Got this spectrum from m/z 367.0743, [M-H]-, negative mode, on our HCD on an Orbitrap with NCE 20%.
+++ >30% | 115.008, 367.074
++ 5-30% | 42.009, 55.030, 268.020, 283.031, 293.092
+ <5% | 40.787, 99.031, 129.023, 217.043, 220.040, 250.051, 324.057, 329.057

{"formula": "C14H17ClN6O2S", "smiles": "O=C(CSc1nnnn1C)Nc1cc(Cl)ccc1N1CCOCC1", "name": "N-[5-chloro-2-(morpholin-4-yl)phenyl]-2-[(1-methyl-1H-tetrazol-5-yl)sulfanyl]acetamide"}
